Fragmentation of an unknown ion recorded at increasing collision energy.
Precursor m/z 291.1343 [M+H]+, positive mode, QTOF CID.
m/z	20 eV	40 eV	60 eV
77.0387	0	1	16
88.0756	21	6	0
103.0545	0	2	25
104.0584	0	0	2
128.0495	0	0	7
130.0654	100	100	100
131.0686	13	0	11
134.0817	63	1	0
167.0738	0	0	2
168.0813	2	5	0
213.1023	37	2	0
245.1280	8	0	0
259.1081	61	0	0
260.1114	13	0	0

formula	C15H18N2O4
smiles	COCCC(NC(=O)Cc1c[nH]c2ccccc12)C(=O)O
